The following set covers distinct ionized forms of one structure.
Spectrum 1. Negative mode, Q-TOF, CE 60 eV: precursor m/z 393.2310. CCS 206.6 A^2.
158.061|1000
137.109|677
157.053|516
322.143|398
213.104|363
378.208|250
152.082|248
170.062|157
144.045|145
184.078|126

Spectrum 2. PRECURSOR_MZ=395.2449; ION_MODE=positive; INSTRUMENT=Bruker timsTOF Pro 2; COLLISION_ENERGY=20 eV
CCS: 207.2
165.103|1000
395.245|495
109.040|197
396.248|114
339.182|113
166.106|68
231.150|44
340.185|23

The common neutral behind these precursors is 394.2383 from 393.2310 as [M-H]-; 394.2376 from 395.2449 as [M+H]+.
formula	C23H30N4O2
fragments	from the [M-H]- precursor, 378.208 C22H26N4O2-, 322.143 C18H18N4O2-, 213.104 C13H13N2O-, 158.061 C10H8NO-, 137.109 C8H13N2-
smiles	c12ccc(OC)cc1c(C1CCN(C(=O)c3cn(C(C)(C)C)nc3C)CC1)c[nH]2
